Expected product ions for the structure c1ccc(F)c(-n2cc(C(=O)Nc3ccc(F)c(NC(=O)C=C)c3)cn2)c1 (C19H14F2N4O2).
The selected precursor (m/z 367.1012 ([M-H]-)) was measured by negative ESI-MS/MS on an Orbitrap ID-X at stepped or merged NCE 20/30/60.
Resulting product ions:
mz,intensity
50.0032,516
110.0408,313
141.0455,475
161.0518,701
185.0350,260
347.0938,489
367.0998,999
